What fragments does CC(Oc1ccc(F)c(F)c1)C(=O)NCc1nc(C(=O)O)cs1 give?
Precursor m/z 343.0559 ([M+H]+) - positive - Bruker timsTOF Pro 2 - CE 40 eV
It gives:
**high [> 30 %]** 167.0281,157.0464 [C8H7F2O+],141.9963,129.0517 [C7H7F2+],127.0358 [C7H5F2+]
**mid [5–30 %]** 280.0242 [C13H8F2NO2S+],141.0124,109.0452 [C7H6F+]
